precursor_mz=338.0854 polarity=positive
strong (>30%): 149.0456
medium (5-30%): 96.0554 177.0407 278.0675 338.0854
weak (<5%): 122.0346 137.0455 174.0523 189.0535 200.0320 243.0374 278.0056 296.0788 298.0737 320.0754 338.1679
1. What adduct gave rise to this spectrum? [M+H]+
2. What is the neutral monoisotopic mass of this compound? 337.0787
3. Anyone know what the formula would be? C14H10F3N5O2
4. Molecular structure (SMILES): O=C(Cn1nc2ncccn2c1=O)Nc1ccccc1C(F)(F)F
5. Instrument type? Orbitrap ID-X
6. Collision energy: NCE 20%
